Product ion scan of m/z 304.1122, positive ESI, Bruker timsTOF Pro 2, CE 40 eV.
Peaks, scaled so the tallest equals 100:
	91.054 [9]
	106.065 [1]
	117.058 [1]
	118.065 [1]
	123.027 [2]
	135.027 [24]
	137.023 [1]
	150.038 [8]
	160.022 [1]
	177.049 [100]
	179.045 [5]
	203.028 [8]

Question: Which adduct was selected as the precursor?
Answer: [M+H]+
Question: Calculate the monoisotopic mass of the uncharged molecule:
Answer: 303.1041
Question: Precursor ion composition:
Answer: C15H18N3O2S+
Question: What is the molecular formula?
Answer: C15H17N3O2S
Question: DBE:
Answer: 9
Question: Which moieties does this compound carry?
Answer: urea; benzene ring; thiazole
Question: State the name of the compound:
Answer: 1-(oxan-4-yl)-3-(5-phenyl-1,3-thiazol-2-yl)urea
Question: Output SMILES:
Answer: c1cccc(-c2cnc(NC(=O)NC3CCOCC3)s2)c1
